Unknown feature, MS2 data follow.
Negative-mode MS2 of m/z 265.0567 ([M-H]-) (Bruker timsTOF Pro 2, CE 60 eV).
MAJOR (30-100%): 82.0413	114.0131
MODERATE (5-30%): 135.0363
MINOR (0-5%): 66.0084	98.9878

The [M-H]- assignment implies a neutral mass of 265.0567 + 1.0073 = 266.0640 Da.
10 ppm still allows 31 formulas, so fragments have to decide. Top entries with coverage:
C11H17ClFO2P +0.4 ppm, 99%
C11H11FN4OS +0.8 ppm, 100%
C8H12F2N4O2S -3.5 ppm, 100%
C8H9F3N4O3 +4.9 ppm, 100%
C11H8F2N4O2 +9.2 ppm, 100%
Candidates C11H11FN4OS and C8H9F3N4O3 explain the spectrum equally; C11H11FN4OS is correct (+0.8 ppm, RDBE 8).
Major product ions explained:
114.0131 C3H4N3S-, loss of C8H6FNO
82.0413 C3H4N3-, loss of C8H6FNOS
The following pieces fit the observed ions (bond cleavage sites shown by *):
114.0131 *Sc1nncn1C
82.0413 *c1nncn1C
Identified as Cn1cnnc1SCC(=O)Nc1ccc(F)cc1 (molecular formula C11H11FN4OS).
